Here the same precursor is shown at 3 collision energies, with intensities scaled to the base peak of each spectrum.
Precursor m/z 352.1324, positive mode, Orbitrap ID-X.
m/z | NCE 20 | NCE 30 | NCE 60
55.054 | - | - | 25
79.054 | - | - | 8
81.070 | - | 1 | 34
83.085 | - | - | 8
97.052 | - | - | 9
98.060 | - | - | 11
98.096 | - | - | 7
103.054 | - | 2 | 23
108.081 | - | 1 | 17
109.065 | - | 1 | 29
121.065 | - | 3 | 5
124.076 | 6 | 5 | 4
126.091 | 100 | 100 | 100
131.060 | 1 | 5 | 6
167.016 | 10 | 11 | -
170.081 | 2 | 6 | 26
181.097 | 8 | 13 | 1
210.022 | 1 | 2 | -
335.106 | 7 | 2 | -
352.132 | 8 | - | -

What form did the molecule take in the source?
[M+H]+
Label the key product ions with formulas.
181.097 C9H13N2O2+, 167.016 C8H7O2S+, 126.091 C7H12NO+, 109.065 C7H9O+, 108.081 C7H10N+, 103.054 C8H7+, 98.060 C5H8NO+, 81.070 C6H9+
Deduce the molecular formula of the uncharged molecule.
C16H21N3O4S
Give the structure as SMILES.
CCC1=C(C)CN(C(=O)NCCc2ccc(S(N)(=O)=O)cc2)C1=O
